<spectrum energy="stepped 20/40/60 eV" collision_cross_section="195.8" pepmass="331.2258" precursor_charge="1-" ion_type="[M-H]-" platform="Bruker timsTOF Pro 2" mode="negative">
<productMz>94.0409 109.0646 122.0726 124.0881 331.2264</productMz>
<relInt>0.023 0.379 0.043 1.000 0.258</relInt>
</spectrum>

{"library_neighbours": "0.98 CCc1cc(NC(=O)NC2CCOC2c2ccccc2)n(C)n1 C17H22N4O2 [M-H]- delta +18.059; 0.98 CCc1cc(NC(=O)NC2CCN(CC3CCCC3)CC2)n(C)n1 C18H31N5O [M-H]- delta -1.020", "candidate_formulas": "C17H28N6O (+1.9 ppm), C12H28F4N6 (+5.8 ppm), C21H32O3 (-6.2 ppm); 15 CHNOPSFCl formulas within 10 ppm", "formula": "C17H28N6O", "fragments": "124.0881 C6H10N3-, 122.0726 C6H8N3-", "groups": "urea, pyrazole", "smiles": "CCc1cc(NC(=O)NC(C)c2cn(C(C)(C)C)nc2C)n(C)n1"}
